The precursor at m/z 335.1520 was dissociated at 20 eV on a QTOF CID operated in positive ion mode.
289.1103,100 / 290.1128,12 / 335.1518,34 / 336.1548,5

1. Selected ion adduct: [M+H]+
2. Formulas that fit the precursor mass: C17H23N2O3P (+0.3 ppm), C16H19FN4O3 (+1.8 ppm), C9H22N10S2 (-6.9 ppm), C11H17F3N8O (-9.0 ppm); 56 CHNOPSFCl formulas within 10 ppm
3. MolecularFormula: C16H19FN4O3
4. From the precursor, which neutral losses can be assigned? C2H6O (ethanol) to 289.1103
5. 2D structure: CCCCc1nc(NC(=O)c2cncc(F)c2)c(C(=O)OCC)[nH]1
